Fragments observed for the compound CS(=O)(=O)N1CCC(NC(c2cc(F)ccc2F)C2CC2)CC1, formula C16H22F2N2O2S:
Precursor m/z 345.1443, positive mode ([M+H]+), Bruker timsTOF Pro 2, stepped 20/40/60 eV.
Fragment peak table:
INTENSE [above 30% of base peak]: 127.036 [C7H5F2+],167.067 [C10H9F2+]
MODERATE [5-30%]: 147.061
FAINT [below 5%]: 139.036 [C8H5F2+],146.053,152.044 [C9H6F2+],162.059 [C6H12NO2S+],165.052 [C10H7F2+],179.085 [C6H15N2O2S+],345.144 [C16H23F2N2O2S+]
Collision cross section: 173.0
